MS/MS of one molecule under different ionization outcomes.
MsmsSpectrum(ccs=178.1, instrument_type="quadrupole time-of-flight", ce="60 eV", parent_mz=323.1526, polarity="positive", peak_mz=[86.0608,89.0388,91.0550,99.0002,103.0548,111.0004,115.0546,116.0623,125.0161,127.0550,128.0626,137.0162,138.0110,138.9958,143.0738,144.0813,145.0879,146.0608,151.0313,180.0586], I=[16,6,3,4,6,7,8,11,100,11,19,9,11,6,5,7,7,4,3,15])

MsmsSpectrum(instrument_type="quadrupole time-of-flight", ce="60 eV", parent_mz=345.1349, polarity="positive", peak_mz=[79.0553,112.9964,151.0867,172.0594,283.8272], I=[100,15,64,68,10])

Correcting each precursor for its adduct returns 322.1453 from 323.1526 as [M+H]+, 322.1457 from 345.1349 as [M+Na]+.
{"formula": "C17H23ClN2O2", "fragments": "from the [M+H]+ precursor, 180.0586 C10H11ClN+, 138.0110 C7H5ClN+, 128.0626 C10H8+, 125.0161 C7H6Cl+, 86.0608 C4H8NO+", "smiles": "CC1(C)CC(NC(=O)N2CCC(O)C2c2ccc(Cl)cc2)C1", "name": "rac-(2R,3R)-2-(4-chlorophenyl)-N-(3,3-dimethylcyclobutyl)-3-hydroxypyrrolidine-1-carboxamide"}
